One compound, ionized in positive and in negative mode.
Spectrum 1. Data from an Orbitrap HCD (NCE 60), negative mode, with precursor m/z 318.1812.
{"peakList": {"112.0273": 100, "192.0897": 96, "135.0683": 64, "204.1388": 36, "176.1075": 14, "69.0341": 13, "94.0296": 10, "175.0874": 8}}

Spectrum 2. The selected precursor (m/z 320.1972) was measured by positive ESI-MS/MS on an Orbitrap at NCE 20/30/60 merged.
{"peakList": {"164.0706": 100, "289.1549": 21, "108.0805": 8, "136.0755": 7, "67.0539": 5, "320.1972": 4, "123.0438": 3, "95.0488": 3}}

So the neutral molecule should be 319.1885 from 318.1812 as [M-H]-; 319.1899 from 320.1972 as [M+H]+.
State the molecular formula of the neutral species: C17H25N3O3. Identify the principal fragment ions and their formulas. from the [M-H]- precursor, 192.0897 C10H12N2O2-, 175.0874 C10H11N2O-, 135.0683 C8H9NO-, 112.0273 C4H4N2O2-, 94.0296 C5H4NO-. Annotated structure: CCc1cc(C(=O)N(CC(=O)NC)CC2CCC2)cn(C)c1=O.
